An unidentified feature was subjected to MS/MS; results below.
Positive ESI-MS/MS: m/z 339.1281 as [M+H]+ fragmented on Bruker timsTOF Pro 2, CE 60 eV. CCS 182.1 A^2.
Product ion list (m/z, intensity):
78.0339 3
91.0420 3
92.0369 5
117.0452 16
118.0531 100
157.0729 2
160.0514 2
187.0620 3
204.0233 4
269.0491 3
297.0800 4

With [M+H]+ as the ion type, we get M = 339.1281 - 1.0073 = 338.1208.
Accurate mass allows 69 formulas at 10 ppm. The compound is C18H18N4OS (+2.0 ppm, 12 rings plus double bonds).
Given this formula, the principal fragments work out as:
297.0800 C15H13N4OS+, loss of C3H6
118.0531 C7H6N2+, loss of C11H13N2OS
117.0452 C7H5N2+, loss of C11H14N2OS
Fragment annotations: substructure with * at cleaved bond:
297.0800 *N(C(=O)c1ccc2nccn2c1)c1nc2c(s1)CCCC2
118.0531 *c1ccc2nccn2c1
117.0452 *c1ccc2nccn2c1
Hence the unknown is C=CCN(C(=O)c1ccc2nccn2c1)c1nc2c(s1)CCCC2, corresponding to C18H18N4OS.
